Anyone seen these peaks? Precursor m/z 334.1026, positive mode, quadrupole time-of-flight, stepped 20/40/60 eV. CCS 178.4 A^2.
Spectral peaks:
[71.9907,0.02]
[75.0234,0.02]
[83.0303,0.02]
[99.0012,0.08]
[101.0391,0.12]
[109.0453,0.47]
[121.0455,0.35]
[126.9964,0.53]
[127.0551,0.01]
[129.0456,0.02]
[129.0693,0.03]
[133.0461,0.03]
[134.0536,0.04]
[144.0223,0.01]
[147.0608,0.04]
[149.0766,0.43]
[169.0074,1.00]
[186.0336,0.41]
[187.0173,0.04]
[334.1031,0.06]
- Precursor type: [M+H]+
- What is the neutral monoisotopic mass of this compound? 333.0947
- Report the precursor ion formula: C16H17FN3O2S+
- Main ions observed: 169.0074 C6H5N2O2S+; 149.0766 C10H10F+; 147.0608 C10H8F+; 126.9964 C4H3N2OS+; 121.0455 C8H6F+; 109.0453 C7H6F+; 101.0391 C8H5+; 99.0012 C3H3N2S+
- What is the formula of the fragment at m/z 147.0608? C10H8F+
- Going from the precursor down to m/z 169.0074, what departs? C10H12FN
- Substructure-indicative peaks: 109.0453 = fluorobenzyl
- State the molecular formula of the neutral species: C16H16FN3O2S
- Note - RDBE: 10
- List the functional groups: amide, benzene ring, thiazole, aryl fluoride
- Please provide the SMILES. CC(=O)Nc1nc(C(=O)NCC2(c3ccc(F)cc3)CC2)cs1
- Record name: 2-acetamido-N-{[1-(4-fluorophenyl)cyclopropyl]methyl}-1,3-thiazole-4-carboxamide
